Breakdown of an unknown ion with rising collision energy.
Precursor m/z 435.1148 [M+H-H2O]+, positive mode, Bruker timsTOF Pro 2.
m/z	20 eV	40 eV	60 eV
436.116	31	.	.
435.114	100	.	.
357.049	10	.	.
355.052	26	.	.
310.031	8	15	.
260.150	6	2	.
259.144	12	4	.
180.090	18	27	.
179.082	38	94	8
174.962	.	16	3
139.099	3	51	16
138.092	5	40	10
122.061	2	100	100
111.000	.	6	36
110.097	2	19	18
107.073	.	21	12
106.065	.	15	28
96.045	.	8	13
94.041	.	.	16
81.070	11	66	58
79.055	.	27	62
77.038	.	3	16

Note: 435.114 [C21H24ClN2O4S+] is the top peak at low CE, replaced by 122.061 [C7H8NO+] once the energy is high.
Assigned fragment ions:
355.052 C15H16ClN2O4S+, 310.031 C14H13ClNO3S+, 259.144 C15H19N2O2+, 180.090 C9H12N2O2+, 179.082 C9H11N2O2+, 174.962 C6H4ClO2S+, 139.099 C8H13NO+, 138.092 C8H12NO+
Formula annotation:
C21H25ClN2O5S
Identify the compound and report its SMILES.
CN(c1ccc(OCC(=O)NC2CCC(O)CC2)cc1)S(=O)(=O)c1ccc(Cl)cc1
